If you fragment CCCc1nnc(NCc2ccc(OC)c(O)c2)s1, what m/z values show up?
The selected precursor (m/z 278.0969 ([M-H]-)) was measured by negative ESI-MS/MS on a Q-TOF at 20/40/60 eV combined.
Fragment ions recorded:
s > 30 % at m/z 121.029 [C7H5O2-]	141.036	142.044 [C5H8N3S-]	263.074 [C12H13N3O2S-]	278.097 [C13H16N3O2S-].
m 5–30 % at m/z 72.986	177.067.
w ≤ 5 % at m/z 93.035 [C6H5O-]	161.034	177.074.
CCS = 174.1
